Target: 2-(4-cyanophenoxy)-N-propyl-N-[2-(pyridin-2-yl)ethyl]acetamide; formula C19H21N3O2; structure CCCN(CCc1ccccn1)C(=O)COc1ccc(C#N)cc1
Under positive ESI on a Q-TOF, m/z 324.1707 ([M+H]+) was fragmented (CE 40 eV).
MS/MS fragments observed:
Abundant (> 30 %) | 106.0656
Less abundant (5–30 %) | 94.0655,132.0447
Low abundance (≤ 5 %) | 72.0817,78.0346,105.0706
